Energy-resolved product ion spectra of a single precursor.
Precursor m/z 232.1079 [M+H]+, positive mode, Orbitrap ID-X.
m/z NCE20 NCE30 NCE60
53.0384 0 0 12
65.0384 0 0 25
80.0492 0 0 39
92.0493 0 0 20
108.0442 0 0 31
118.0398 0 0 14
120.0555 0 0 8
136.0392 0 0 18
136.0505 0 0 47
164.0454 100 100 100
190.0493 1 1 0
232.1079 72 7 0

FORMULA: C12H13N3O2
SMILES: O=C(O)c1cnc2c(cnn2C2CCCC2)c1
